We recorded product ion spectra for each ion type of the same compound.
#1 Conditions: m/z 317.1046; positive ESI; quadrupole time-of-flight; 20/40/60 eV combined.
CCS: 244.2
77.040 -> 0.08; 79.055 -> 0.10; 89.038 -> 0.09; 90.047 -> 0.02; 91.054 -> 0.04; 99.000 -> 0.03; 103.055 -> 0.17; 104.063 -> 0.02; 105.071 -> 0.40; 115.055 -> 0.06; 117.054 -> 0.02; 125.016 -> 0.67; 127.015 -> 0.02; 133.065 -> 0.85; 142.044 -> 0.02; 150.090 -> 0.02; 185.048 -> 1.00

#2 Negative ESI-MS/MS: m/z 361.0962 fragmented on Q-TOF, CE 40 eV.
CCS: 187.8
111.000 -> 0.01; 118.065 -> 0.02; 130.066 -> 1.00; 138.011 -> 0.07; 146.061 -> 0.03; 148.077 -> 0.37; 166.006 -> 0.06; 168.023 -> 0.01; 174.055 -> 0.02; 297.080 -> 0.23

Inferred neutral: 316.0973 from 317.1046 as [M+H]+, 316.0980 from 361.0962 as [M+HCOO]-
Question: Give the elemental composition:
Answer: C17H17ClN2O2
Question: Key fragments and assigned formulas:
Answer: from the [M+HCOO]- precursor, 297.080 C17H14ClN2O-, 166.006 C8H5ClNO-, 148.077 C9H10NO-, 138.011 C7H5ClN-, 130.066 C9H8N-
Question: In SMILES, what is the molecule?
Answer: O=C(NCc1cccc(Cl)c1)NC1c2ccccc2CC1O
